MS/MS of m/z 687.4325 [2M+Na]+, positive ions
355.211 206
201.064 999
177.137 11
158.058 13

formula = C18H28N4O2
rdbe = 7
smiles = Cc1ccc(CNC(=O)N2CCCC23CCN(C)CC3)c(=O)n1C
instrument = Bruker timsTOF Pro 2
collision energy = 60 eV
ccs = 252.9
